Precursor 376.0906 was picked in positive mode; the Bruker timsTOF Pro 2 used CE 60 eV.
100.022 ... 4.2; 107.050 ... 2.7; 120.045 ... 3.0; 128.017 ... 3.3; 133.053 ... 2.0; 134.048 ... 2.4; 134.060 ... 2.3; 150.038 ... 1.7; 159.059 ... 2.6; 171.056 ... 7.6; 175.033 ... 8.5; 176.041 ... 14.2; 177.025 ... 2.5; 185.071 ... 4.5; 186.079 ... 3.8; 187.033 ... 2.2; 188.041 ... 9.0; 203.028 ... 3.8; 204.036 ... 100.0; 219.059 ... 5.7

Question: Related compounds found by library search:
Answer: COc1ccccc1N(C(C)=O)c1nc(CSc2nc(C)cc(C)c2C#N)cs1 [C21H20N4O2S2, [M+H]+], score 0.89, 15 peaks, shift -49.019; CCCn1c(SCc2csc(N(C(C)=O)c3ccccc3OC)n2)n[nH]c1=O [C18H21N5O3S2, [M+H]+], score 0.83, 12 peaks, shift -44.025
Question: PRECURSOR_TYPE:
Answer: [M+H]+
Question: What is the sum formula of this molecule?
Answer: C16H17N5O2S2
Question: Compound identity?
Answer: N-(2-methoxyphenyl)-N-(4-{[(4-methyl-4H-1,2,4-triazol-3-yl)sulfanyl]methyl}-1,3-thiazol-2-yl)acetamide
Question: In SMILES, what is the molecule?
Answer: COc1ccccc1N(C(C)=O)c1nc(CSc2nncn2C)cs1
